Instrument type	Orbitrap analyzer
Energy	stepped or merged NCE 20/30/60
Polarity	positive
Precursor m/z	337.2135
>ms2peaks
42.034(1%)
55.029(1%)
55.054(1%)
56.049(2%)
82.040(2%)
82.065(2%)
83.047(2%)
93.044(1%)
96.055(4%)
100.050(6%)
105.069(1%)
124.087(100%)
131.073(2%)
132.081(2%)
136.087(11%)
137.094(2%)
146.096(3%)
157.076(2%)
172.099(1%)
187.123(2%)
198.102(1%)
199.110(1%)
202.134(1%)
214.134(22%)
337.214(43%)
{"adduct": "[M+H]+", "neutral_mass": "336.2062", "precursor_ion": "C19H25N6+", "fragments": "214.134 C13H16N3+, 136.087 C7H10N3+, 124.087 C6H10N3+, 96.055 C4H6N3+", "formula": "C19H24N6", "rdbe": "11", "groups": "aniline nitrogen, benzene ring, pyrazole", "smiles": "Cc1ccc(C)c(-n2ncc(NCc3nnc4n3CCCC4)c2C)c1"}
